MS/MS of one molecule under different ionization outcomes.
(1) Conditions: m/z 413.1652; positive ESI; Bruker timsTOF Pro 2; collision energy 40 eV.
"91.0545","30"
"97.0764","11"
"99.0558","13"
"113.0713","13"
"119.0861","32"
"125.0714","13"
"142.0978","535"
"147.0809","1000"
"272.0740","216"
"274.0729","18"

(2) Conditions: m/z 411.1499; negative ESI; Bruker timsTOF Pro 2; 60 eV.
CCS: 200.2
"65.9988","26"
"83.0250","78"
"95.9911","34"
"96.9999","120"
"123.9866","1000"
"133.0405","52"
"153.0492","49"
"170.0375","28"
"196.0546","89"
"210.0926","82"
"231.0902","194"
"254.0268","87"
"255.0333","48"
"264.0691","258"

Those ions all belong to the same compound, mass 412.1579 from 413.1652 as [M+H]+; 412.1572 from 411.1499 as [M-H]-.
1. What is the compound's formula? C21H24N4O3S
2. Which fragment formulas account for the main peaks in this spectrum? from the [M-H]- precursor, 254.0268 C14H8NO2S-, 196.0546 C8H10N3OS-, 123.9866 C5H2NOS-, 96.9999 C4H3NS-, 83.0250 C3H3N2O-
3. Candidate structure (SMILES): CC(C)c1ccc(C(=O)Nc2sccc2C(=O)N2CCN3C(=O)NCC3C2)cc1
